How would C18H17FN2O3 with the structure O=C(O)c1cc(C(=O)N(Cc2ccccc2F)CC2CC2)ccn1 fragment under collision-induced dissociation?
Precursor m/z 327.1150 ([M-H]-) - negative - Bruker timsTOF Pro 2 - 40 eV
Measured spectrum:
strong (>30%): 109.046 186.071
medium (5-30%): 77.027 78.036 95.031 166.069
CCS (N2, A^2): 182.8
